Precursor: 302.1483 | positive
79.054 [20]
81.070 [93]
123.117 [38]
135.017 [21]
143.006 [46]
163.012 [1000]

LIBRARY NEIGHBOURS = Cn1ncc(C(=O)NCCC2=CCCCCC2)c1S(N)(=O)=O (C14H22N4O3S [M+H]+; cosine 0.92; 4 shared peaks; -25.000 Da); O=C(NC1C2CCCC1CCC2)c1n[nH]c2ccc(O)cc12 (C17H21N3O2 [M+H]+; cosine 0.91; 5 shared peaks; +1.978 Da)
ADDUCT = [M+H]+
FORMULA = C14H18F3N3O
SMILES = C(C)(C)C1N(C(=O)c2nc[nH]c2C(F)(F)F)CC12CCC2
INSTRUMENT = Bruker timsTOF Pro 2
COLLISION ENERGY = 40 eV
CCS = 160.4
